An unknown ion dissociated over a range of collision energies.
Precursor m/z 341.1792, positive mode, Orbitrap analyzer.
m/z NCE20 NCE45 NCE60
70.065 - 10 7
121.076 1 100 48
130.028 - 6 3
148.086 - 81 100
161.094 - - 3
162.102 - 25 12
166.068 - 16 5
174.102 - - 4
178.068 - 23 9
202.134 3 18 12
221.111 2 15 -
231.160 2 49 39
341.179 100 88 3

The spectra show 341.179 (C19H25N4S+) as the strongest signal at low energy, with 148.086 (C8H10N3+) taking its place at high energy.
ADDUCT: [M+H]+
FRAGMENTS: 231.160 C13H19N4+; 221.111 C12H17N2S+; 202.134 C12H16N3+; 178.068 C10H12NS+; 166.068 C9H12NS+; 162.102 C9H12N3+; 148.086 C8H10N3+; 121.076 C7H9N2+
FORMULA: C19H24N4S
SMILES: c1nc(C2CC2)cc(N2CCC(N3CCc4sccc4C3)CC2)n1
